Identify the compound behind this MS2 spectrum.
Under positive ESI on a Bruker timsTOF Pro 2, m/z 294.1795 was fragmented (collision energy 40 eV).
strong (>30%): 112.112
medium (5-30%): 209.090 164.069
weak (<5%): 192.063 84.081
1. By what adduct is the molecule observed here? [M+H]+
2. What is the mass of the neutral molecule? 293.1715
3. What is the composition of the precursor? C13H23F3N3O+
4. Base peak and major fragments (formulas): 209.090 C8H12F3N2O+, 192.063 C8H9F3NO+, 164.069 C7H9F3N+, 112.112 C7H14N+
5. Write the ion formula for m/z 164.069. C7H9F3N+
6. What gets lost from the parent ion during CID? C5H11N (piperidine) to 209.090
7. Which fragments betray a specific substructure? 84.081 = tetrahydropyridinium (piperidine type)
8. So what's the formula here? C13H22F3N3O
9. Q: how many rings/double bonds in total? 3
10. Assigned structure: FC(F)(F)C1CN(CCN2CCCCC2)CC1C(N)=O
